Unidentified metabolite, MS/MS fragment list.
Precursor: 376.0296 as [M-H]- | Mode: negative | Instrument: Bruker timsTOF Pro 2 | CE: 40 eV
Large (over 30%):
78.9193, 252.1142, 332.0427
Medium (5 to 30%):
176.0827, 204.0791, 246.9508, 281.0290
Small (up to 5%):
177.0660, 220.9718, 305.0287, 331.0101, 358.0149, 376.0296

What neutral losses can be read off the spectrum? CO2 (carbon dioxide) to 332.0427
Elemental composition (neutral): C16H16BrN3O3
Report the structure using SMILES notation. O=C(O)C1CCCCN1C(=O)c1cn(-c2ccc(Br)cc2)cn1
